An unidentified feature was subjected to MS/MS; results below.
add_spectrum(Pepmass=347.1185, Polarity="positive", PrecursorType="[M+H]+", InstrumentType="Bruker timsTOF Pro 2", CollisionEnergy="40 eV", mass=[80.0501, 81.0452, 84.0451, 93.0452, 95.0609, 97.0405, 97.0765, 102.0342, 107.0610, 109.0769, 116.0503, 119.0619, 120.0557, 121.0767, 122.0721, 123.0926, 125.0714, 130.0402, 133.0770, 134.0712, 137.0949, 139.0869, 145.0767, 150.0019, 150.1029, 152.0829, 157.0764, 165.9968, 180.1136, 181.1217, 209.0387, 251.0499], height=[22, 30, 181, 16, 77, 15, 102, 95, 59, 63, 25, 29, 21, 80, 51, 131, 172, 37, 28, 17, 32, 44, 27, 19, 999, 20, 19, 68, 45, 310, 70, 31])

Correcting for [M+H]+, the parent compound comes out at 347.1185 - 1.0073 = 346.1112 Da.
Taking C16H18N4O3S from the 87 candidates at 10 ppm (+3.6 ppm error, RDBE 10).
Fragment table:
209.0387 C9H9N2O2S+, loss of C7H10N2O
150.1029 C8H12N3+, loss of C8H7NO3S
125.0714 C6H9N2O+, loss of C10H10N2O2S
123.0926 C7H11N2+, loss of C9H8N2O3S
121.0767 C7H9N2+, loss of C9H10N2O3S
102.0342 C7H4N+, loss of C9H15N3O3S
97.0765 C5H9N2+, loss of C11H10N2O3S
95.0609 C5H7N2+, loss of C11H12N2O3S
84.0451 C4H6NO+, loss of C12H13N3O2S
The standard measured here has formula C16H18N4O3S and structure C1C(c2cnn(CC)c2)OCCN1S(=O)(=O)c1ccccc1C#N.
